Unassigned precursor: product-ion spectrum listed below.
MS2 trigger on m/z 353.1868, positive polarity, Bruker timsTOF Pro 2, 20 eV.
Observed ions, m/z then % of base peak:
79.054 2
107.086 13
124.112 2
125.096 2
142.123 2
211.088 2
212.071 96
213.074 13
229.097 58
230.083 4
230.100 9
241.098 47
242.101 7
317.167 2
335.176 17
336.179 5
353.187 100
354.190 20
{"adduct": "[M+H]+", "neutral_mass": "352.1787", "precursor_ion": "C21H25N2O3+", "formula": "C21H24N2O3", "groups": "amide, benzene ring, pyridine", "smiles": "Cc1[nH]c(=O)c(C(=O)NCCC2CC3CCC2O3)cc1-c1ccccc1"}
